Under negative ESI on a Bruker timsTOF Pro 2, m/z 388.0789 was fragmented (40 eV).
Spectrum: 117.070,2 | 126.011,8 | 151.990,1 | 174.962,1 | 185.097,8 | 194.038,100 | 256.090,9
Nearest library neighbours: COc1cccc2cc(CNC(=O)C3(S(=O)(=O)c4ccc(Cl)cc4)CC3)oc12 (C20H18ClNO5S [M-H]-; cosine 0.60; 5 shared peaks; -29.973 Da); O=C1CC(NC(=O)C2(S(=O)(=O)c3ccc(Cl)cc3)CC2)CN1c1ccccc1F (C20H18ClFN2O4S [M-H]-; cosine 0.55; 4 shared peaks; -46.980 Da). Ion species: [M-H]-. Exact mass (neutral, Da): 389.0852. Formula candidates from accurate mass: C14H16FN3O9 (-2.3 ppm), C20H20ClNO3S (+2.4 ppm), C12H25Cl2N5OS2 (-4.1 ppm), C17H15F4NO5 (-6.3 ppm), C16H16FN7S2 (-7.9 ppm); 165 CHNOPSFCl formulas within 10 ppm. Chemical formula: C20H20ClNO3S. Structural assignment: O=C(NCC1CCc2ccccc21)C1(S(=O)(=O)c2ccc(Cl)cc2)CC1.
